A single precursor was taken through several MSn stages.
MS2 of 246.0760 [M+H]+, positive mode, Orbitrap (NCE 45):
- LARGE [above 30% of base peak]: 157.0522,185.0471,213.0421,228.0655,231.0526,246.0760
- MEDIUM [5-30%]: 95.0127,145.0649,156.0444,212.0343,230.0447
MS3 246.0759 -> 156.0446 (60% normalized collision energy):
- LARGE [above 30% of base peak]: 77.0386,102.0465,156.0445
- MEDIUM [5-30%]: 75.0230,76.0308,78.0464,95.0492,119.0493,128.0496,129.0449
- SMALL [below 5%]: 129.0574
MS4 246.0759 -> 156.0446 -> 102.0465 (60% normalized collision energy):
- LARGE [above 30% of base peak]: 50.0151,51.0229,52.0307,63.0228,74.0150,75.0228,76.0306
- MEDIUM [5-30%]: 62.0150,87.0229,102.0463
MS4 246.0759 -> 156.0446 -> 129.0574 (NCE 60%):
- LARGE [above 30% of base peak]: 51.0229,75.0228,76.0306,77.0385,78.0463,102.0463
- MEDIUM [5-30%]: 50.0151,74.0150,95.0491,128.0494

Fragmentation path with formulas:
C13H12NO4+ -(C3H6O3)-> C10H6NO+
Question: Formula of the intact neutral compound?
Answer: C13H11NO4
Question: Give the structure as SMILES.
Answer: O(C)c1ccccc1-c1ccc(C(=O)O)c(=O)[nH]1
